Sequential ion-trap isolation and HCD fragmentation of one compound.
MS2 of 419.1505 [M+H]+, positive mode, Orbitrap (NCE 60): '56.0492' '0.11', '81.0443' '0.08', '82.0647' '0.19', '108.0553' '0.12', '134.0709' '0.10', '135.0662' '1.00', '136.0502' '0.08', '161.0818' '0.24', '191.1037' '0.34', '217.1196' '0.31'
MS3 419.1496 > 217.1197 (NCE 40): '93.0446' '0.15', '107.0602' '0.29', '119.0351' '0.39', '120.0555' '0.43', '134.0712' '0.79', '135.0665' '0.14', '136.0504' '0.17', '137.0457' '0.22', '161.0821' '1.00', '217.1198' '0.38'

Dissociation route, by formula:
C18H21ClFN8O+ -(C8H8ClFN2O)-> C10H13N6+
formula: C18H20ClFN8O
smiles: CCn1nnc2c(N3CCN(CC(=O)Nc4ccc(F)c(Cl)c4)CC3)ncnc21
